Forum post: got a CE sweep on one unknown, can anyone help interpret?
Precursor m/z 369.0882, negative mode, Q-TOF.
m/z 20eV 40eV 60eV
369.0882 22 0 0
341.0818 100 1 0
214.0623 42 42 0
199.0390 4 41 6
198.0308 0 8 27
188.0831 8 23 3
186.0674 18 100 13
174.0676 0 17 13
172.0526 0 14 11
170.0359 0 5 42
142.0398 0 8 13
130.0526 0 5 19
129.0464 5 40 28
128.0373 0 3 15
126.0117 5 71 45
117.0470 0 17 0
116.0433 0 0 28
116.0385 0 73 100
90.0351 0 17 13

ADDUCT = [M-H]-
FRAGMENTS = 126.0117 C6H5ClN-; 90.0351 C6H4N-
FORMULA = C17H15ClN6O2
SMILES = CN(CC(=O)Nc1ccccc1Cl)C(=O)c1cccc(-n2cnnn2)c1
